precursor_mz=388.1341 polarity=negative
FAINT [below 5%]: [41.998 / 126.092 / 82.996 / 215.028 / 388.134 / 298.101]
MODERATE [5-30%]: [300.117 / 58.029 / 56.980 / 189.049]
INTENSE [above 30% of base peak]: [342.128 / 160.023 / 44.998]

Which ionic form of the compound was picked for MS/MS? [M+HCOO]-
Suggest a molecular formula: C18H21N3O2S
Structurally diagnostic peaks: 41.998 = cyanate
Molecular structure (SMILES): CC(=O)N1CCC(C(=O)NCc2ccnc(-c3cccs3)c2)CC1
Instrument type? Orbitrap ID-X, MSn scans merged into one pseudo-MS2
Collision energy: NCE 15/20/40/60 merged
